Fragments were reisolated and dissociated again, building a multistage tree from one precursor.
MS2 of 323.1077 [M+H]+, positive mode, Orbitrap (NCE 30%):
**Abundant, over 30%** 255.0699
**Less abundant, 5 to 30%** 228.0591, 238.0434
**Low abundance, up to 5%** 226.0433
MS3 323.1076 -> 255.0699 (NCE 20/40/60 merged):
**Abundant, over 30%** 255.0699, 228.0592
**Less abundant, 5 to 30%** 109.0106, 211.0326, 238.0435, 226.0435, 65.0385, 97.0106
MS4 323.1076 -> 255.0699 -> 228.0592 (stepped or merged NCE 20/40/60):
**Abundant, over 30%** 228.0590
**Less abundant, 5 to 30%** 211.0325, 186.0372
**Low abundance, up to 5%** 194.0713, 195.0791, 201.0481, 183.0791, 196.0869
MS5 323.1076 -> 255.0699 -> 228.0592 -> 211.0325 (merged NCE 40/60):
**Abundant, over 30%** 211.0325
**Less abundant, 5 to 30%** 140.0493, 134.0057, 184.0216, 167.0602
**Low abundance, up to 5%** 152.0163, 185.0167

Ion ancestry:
C16H15N6S+ -(C3H4N2)-> C13H11N4S+ -(CHN)-> C12H10N3S+ -(H3N)-> C12H7N2S+
Q: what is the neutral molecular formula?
C16H14N6S
Resolved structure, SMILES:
c1cnc2ncnc(NCC(c3ccsc3)n3cccn3)c2c1
